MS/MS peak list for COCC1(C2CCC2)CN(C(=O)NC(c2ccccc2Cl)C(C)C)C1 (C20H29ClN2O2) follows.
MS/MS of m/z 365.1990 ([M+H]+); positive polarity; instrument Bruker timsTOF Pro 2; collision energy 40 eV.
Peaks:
67.055;0.032 = C5H7+|79.055;0.057 = C6H7+|95.086;0.121 = C7H11+|124.113;0.050 = C8H14N+|125.016;1.000 = C7H6Cl+|139.031;0.063|156.139;0.322 = C9H18NO+
